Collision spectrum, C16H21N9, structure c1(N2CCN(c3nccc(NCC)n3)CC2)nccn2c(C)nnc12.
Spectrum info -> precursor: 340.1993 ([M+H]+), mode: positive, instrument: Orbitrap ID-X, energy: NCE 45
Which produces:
135.066 8 C6H7N4+
137.082 3 C6H9N4+
165.113 100 C8H13N4+
176.093 54 C8H10N5+
191.129 17 C10H15N4+
202.109 5 C10H12N5+
340.198 6 C16H22N9+
